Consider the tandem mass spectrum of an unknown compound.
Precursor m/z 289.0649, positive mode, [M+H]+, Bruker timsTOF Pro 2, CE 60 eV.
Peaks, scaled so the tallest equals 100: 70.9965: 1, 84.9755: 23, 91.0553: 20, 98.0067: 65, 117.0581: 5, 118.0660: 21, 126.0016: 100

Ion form [M+H]+; neutral M computed as 289.0649 - 1.0073 = 288.0576.
53 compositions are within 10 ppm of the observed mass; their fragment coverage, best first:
C11H13FN2O4S -1.3 ppm, 100%
C14H12N2O3S +2.6 ppm, 100%
C8H14F2N2O5S -5.3 ppm, 100%
Rather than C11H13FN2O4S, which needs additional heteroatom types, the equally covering C14H12N2O3S is selected (+2.6 ppm, RDBE 10).
What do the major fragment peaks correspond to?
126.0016 C5H4NOS+, loss of C9H9NO2
118.0660 C8H8N+, loss of C6H5NO3S
117.0581 C8H7N+, loss of C6H6NO3S
98.0067 C4H4NS+, loss of C10H9NO3
91.0553 C7H7+, loss of C7H6N2O3S; benzyl/tropylium
Substructures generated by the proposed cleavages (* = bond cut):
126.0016 *C(=O)c1csc(C)n1
118.0660 *C1CN(*)c2ccccc21
117.0581 *C1CN(*)c2ccccc21
98.0067 *c1csc(C)n1
The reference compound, c1ccc2c(c1)C(C(=O)O)CN2C(=O)c1csc(C)n1, has the formula C14H12N2O3S.
